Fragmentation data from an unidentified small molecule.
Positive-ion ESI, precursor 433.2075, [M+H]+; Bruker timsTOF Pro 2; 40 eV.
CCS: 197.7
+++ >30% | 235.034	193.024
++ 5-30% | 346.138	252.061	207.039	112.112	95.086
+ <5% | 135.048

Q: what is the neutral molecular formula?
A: C22H29FN4O2S
Q: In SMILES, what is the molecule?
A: c1cc(-c2cnc(SCC(=O)NCC3(N4CCOCC4)CCCCC3)[nH]2)ccc1F
